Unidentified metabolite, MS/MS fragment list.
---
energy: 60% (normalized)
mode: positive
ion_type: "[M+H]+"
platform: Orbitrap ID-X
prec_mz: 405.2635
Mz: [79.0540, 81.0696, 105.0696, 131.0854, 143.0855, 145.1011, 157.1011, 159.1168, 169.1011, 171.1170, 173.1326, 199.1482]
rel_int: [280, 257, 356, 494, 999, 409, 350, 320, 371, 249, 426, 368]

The [M+H]+ assignment implies a neutral mass of 405.2635 - 1.0073 = 404.2562 Da.
Q: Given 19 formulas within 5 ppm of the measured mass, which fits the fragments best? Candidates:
C24H36O5 -0.1 ppm, 100%
C18H29FN10 +0.4 ppm, 100%
C25H40S2 -2.3 ppm, 100%
Although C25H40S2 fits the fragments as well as C24H36O5 does, the formula is C24H36O5 (-0.1 ppm, RDBE 7).
Given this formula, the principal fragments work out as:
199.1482 C15H19+, loss of C9H18O5
173.1326 C13H17+, loss of C11H20O5
169.1011 C13H13+, loss of C11H24O5
145.1011 C11H13+, loss of C13H24O5
143.0855 C11H11+, loss of C13H26O5
131.0854 C10H11+, loss of C14H26O5
105.0696 C8H9+, loss of C16H28O5
Explained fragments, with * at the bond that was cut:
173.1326 *CC1C(C)C=CC2=CC(C)CC(*)C21
What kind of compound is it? Lactones / Delta valerolactones
What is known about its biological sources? Aspergillus terreus, Monascus ruber, Monascus purpureus, Monascus pilosus, among others
Assigned: lovastatin / C24H36O5 / CCC(C)C(=O)OC1CC(C)C=C2C=CC(C)C(CCC3CC(O)CC(=O)O3)C21
A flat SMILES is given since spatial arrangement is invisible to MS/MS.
